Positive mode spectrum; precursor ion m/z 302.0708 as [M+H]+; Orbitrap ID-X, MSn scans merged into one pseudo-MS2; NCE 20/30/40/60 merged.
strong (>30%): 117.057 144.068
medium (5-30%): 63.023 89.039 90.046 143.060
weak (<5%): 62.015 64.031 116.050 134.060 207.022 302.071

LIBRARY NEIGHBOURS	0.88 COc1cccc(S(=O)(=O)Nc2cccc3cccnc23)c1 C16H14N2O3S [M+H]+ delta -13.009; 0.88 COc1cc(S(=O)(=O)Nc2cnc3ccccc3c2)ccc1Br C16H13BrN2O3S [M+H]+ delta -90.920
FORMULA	C13H11N5O2S
SMILES	Nc1ncc(S(=O)(=O)Nc2cccc3cccnc23)cn1
